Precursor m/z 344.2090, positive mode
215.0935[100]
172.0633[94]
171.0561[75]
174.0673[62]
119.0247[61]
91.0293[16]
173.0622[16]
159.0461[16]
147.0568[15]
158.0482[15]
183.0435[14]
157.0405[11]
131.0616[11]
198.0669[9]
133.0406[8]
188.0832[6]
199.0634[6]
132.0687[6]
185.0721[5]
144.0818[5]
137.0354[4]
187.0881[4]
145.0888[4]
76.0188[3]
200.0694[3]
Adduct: [M+H]+. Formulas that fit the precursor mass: C12H31Cl2N7 (-0.2 ppm), C18H25N5O2 (+2.6 ppm), C15H29ClF3N3 (+4.4 ppm), C10H30ClN9S (-4.7 ppm), C11H30N5O5P (+9.5 ppm); 28 CHNOPSFCl formulas within 10 ppm. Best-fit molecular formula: C18H25N5O2. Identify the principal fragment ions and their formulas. 215.0935 C11H11N4O+, 174.0673 C9H8N3O+, 147.0568 C8H7N2O+, 119.0247 C6H3N2O+, 91.0293 C5H3N2+. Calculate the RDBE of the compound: 9. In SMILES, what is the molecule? CCC1(CO)CCCN1C(=O)Nc1ccc(-n2nc(C)cc2C)nc1. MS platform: Bruker timsTOF Pro 2. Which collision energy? 60 eV. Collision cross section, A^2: 188.5.
